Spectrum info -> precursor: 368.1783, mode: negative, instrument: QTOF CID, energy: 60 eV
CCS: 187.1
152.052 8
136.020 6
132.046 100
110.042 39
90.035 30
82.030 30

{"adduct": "[M-H]-", "formula": "C21H24FN3O2", "fragments": "132.046 C8H6NO-, 110.042 C6H5FN-, 90.035 C6H4N-", "groups": "amide; aniline nitrogen; benzene ring; aryl fluoride", "name": "N-[2-(azepan-1-yl)phenyl]-5-acetamido-2-fluorobenzamide", "smiles": "CC(=O)Nc1ccc(F)c(C(=O)Nc2ccccc2N2CCCCCC2)c1"}
